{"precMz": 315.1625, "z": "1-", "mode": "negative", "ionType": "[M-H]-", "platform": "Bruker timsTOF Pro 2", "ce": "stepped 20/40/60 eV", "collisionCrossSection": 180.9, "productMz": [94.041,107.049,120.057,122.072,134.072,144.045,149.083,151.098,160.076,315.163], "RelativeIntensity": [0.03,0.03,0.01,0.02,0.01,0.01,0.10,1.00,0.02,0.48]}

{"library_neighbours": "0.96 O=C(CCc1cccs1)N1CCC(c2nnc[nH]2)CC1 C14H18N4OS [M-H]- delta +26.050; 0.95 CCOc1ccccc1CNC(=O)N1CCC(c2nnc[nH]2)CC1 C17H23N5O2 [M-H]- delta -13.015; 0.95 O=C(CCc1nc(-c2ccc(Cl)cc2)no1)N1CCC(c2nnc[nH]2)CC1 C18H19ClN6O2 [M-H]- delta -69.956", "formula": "C17H21FN4O", "fragments": "151.098 C7H11N4-, 149.083 C7H9N4-, 107.049 C7H7O-, 94.041 C4H4N3-", "rdbe": "9", "smiles": "CC(CC(=O)N1CCC(c2nnc[nH]2)CC1)c1ccccc1F"}
